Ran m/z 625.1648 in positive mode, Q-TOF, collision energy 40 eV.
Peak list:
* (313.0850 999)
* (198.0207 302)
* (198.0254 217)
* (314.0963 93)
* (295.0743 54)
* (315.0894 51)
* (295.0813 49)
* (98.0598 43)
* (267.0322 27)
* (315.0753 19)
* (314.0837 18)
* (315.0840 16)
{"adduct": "[2M+H]+", "neutral_mass": "312.0780", "formula": "C13H16N2O5S", "fragments": "313.0850 C13H17N2O5S+, 198.0207 C8H8NO3S+, 98.0598 C5H8NO+", "smiles": "CNS(=O)(=O)c1cccc(C(=O)N2CCC(C(=O)O)C2)c1"}
